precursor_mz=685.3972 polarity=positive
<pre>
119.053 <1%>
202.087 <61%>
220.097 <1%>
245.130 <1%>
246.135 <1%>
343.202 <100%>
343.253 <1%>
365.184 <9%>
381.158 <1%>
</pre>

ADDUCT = [2M+H]+
NEUTRAL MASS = 342.1943
FORMULA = C20H26N2O3
RDBE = 9
GROUPS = amide, lactam, benzene ring, morpholine
SMILES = O=C1CCCN1Cc1cccc(C(=O)N2CCOC3CCCCC32)c1
INSTRUMENT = Bruker timsTOF Pro 2
COLLISION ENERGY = 40 eV
CCS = 250.4
